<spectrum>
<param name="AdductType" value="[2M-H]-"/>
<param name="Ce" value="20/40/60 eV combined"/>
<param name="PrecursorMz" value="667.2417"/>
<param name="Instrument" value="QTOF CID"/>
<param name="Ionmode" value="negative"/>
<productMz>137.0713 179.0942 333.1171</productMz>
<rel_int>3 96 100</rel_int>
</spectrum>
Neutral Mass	334.1241
Formula	C16H16F2N4O2
Fragments	333.1171 C16H15F2N4O2-; 179.0942 C8H11N4O-; 137.0713 C7H9N2O-
Smiles	Nc1nc(O)cc(C2CCN(C(=O)Cc3cc(F)ccc3F)C2)n1
Name	1-[3-(2-amino-6-hydroxypyrimidin-4-yl)pyrrolidin-1-yl]-2-(2,5-difluorophenyl)ethan-1-one
